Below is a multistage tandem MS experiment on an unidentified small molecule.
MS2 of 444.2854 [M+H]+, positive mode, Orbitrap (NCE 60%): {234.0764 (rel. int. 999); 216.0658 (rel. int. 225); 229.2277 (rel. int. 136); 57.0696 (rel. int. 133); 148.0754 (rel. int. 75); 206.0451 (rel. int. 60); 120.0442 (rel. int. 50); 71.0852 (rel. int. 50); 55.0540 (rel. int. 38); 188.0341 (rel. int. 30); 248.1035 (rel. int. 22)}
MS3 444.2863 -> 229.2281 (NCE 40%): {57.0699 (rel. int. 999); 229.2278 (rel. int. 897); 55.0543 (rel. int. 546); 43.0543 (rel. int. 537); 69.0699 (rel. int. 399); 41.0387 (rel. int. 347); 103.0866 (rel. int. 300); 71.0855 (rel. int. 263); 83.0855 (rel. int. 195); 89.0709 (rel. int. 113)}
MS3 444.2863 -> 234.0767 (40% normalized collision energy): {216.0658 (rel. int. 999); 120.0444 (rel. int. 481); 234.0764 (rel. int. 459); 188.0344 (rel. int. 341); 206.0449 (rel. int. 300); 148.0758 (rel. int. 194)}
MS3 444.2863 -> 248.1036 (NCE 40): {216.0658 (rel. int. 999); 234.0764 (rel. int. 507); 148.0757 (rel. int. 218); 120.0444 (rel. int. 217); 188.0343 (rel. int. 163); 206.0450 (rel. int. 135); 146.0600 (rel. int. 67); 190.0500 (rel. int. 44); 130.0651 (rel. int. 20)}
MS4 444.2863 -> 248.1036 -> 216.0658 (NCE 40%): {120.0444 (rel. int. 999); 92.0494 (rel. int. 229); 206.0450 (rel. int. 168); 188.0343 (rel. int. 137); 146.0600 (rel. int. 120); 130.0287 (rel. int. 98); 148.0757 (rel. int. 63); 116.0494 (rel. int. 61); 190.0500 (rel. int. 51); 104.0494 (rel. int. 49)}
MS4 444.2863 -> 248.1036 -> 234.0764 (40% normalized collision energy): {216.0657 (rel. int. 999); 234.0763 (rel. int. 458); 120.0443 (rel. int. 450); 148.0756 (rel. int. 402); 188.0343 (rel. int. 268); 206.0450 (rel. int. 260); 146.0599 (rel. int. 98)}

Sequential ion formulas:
C25H38N3O4+ -(C12H9NO3)-> C13H29N2O+
C25H38N3O4+ -(C13H24O)-> C12H14N3O3+ -(H4N2)-> C12H10NO3+
Which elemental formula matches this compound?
C25H37N3O4
What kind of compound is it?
Quinolines and derivatives / Quinoline carboxamides
Give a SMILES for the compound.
CCCCCCCCCCCCC(=O)NNC(=O)c1c(O)c2ccccc2n(CC)c1=O
